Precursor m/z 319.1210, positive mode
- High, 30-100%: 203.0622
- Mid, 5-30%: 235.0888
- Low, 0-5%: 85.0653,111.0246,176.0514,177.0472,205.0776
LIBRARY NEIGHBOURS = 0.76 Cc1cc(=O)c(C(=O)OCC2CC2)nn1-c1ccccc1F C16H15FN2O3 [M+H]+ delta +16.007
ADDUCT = [M+H]+
CANDIDATE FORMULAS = C15H15FN4O3 (+2.8 ppm), C18H14N4O2 (+6.4 ppm), C8H20F2N6OS2 (+9.2 ppm); 61 CHNOPSFCl formulas within 10 ppm
FORMULA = C15H15FN4O3
FRAGMENTS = 235.0888 C12H12FN2O2+; 203.0622 C11H8FN2O+
RDBE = 10
SMILES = COC1CC(c2nc(C)no2)N(c2nc3cc(F)ccc3o2)C1
NAME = 5-fluoro-2-[(2R,4S)-4-methoxy-2-(3-methyl-1,2,4-oxadiazol-5-yl)pyrrolidin-1-yl]-1,3-benzoxazole
INSTRUMENT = Bruker timsTOF Pro 2
COLLISION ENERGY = 40 eV
CCS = 168.5
